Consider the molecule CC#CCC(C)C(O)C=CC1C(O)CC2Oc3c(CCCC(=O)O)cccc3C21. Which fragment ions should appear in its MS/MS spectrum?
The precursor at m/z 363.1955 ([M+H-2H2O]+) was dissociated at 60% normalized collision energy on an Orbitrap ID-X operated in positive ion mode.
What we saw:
# big peaks
91.0541 [C7H7+]; 105.0697 [C8H9+]; 117.0696 [C9H9+]; 129.0698 [C10H9+]; 145.1012 [C11H13+]; 171.0810 [C12H11O+]
